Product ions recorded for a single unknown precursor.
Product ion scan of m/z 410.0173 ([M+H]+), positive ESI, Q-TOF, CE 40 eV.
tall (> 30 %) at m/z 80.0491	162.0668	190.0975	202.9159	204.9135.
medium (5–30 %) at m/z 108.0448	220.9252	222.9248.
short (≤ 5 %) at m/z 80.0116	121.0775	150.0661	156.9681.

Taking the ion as [M+H]+, the neutral mass is 410.0173 - 1.0073 = 409.0100 Da.
The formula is C16H16BrN3O3S (+1.1 ppm, RDBE 10).
Fragment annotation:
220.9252 C6H6BrO2S+, loss of C10H11N3O
202.9159 C6H4BrOS+, loss of C10H13N3O2
190.0975 C10H12N3O+, loss of C6H5BrO2S
162.0668 C8H8N3O+, loss of C8H9BrO2S
80.0491 C5H6N+, loss of C11H11BrN2O3S
For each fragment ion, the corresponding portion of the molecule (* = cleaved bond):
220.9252 *S(=O)(=O)c1ccc(Br)cc1
190.0975 *C(C)(C)c1noc(C2(C#N)CCC2)n1
80.0491 *C1(C#N)CCC1
Result: 1-{3-[2-(4-bromobenzenesulfonyl)propan-2-yl]-1,2,4-oxadiazol-5-yl}cyclobutane-1-carbonitrile | C16H16BrN3O3S | CC(C)(c1noc(C2(C#N)CCC2)n1)S(=O)(=O)c1ccc(Br)cc1
